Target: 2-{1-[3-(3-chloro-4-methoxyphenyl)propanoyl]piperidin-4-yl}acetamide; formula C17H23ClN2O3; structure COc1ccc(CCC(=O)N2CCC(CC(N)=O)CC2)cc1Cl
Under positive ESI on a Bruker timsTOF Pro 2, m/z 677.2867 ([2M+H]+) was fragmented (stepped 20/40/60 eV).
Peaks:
- LARGE [30-100%]: 339.146
- MEDIUM [5-30%]: 126.092 143.118
CCS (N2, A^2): 256.2
